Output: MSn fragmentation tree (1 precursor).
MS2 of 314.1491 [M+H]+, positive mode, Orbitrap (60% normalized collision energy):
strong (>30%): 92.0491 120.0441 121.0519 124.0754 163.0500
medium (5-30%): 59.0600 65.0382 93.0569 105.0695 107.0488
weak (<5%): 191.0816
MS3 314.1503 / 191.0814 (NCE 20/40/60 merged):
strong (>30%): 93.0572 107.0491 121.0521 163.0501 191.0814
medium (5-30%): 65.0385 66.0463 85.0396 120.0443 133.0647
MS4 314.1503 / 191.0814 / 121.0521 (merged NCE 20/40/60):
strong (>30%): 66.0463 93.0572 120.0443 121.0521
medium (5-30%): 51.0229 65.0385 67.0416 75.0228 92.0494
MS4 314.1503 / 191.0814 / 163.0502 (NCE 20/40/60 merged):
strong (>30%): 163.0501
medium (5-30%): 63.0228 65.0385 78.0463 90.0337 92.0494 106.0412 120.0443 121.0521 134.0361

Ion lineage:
C17H20N3O3+, minus C7H9NO gives C10H11N2O2+, minus C3H4NO gives C7H7NO+
C17H20N3O3+, minus C7H9NO gives C10H11N2O2+, minus C2H4 gives C8H7N2O2+
Chemical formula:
C17H19N3O3
Proposed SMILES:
CCOc1ccccc1C=NNC(=O)Nc1ccc(OC)cc1
